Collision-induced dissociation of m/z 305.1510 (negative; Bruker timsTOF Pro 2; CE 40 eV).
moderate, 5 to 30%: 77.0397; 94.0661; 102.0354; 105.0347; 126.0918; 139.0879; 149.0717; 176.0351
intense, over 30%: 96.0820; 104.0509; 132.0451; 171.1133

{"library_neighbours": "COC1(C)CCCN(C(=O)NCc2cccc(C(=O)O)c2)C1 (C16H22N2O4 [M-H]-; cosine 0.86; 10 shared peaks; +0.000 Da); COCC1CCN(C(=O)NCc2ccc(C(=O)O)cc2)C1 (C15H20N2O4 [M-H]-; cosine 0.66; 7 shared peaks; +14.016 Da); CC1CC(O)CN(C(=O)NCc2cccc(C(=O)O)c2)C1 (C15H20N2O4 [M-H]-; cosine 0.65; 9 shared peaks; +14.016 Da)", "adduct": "[M-H]-", "formula": "C16H22N2O4", "smiles": "C1(OC)CCC(C)N(C(=O)NCc2cccc(C(=O)O)c2)C1"}
